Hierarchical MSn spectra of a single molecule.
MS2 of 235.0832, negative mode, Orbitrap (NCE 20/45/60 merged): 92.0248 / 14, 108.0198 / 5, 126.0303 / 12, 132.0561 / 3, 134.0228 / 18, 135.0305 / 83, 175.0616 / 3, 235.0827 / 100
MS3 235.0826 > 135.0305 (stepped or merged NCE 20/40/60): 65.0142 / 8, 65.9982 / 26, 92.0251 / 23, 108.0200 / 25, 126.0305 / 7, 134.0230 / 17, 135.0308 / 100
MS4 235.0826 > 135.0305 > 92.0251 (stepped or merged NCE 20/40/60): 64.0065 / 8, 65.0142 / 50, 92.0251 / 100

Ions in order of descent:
C10H11N4O3- -(C5H8O2)-> C5H3N4O- -(CHNO)-> C4H2N3-
Ion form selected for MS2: [M-H]-. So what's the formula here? C10H12N4O3. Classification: Purine 2,3-dideoxyribonucleosides. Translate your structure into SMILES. O=c1nc[nH]c2c1ncn2C1CCC(CO)O1. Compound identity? didanosine.
